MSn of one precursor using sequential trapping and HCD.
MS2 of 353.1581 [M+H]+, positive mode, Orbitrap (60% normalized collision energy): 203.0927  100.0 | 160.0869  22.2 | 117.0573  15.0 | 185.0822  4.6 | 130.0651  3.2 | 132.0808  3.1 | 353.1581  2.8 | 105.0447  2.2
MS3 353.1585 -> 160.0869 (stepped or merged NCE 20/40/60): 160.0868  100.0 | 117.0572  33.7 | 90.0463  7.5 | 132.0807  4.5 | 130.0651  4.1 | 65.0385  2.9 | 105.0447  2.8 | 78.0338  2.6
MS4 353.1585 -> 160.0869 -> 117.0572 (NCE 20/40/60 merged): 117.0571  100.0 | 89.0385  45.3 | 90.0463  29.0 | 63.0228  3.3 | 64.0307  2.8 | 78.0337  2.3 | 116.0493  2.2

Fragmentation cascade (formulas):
C17H20F3N4O+ -(C8H10F3NO)-> C9H10N3+ -(CH3N2)-> C8H7N+
Q: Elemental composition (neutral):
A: C17H19F3N4O
Q: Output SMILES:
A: Cn1nc(-c2cccnc2)cc1C(=O)NC1(C(F)(F)F)CCCCC1
